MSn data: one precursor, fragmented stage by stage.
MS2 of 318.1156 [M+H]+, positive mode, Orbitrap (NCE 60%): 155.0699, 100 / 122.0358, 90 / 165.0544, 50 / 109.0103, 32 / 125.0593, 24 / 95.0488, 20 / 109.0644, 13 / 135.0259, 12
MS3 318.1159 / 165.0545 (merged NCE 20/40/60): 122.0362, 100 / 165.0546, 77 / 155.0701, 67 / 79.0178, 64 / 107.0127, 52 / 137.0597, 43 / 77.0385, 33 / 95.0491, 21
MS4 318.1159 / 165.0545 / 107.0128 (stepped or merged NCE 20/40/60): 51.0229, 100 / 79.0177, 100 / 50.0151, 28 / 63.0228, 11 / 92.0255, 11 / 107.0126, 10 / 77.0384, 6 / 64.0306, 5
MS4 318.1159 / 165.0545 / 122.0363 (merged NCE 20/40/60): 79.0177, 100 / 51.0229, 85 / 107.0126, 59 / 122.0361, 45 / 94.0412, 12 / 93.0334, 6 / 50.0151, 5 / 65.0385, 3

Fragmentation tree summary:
C17H20NO3S+, minus C8H11NS gives C9H9O3+, minus C3H6O gives C6H3O2+
C17H20NO3S+, minus C8H11NS gives C9H9O3+, minus C2H3O gives C7H6O2+
1. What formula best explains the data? C17H19NO3S
2. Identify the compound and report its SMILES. COc1cc(OC)cc(C(=O)NCCSc2ccccc2)c1
